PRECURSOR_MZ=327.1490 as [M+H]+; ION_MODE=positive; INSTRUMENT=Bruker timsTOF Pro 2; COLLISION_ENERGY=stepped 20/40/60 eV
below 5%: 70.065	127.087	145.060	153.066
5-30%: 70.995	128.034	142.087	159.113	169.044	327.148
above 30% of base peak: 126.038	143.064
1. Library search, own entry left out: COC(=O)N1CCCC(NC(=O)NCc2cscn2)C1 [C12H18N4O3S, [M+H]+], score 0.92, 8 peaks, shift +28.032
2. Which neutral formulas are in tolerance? C14H22N4O3S (+1.4 ppm), C21H23ClO (-6.2 ppm), C18H24ClFO2 (-9.7 ppm); 44 CHNOPSFCl formulas within 10 ppm
3. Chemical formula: C14H22N4O3S
4. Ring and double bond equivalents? 6
5. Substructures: methoxy; urea; carbamate; piperidine; thiazole
6. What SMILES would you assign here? N1(C(=O)OC)CCCC(NC(=O)NCc2csc(CC)n2)C1
